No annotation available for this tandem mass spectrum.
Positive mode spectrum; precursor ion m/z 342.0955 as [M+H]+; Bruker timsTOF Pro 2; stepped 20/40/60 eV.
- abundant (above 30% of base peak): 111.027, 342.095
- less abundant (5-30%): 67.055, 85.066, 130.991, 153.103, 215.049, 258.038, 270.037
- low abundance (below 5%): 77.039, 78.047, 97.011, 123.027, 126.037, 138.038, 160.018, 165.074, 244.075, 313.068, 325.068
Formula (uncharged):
C14H19N3O3S2
Canonical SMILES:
O=S(=O)(NCCc1ccsc1)c1cnn(C2CCOCC2)c1
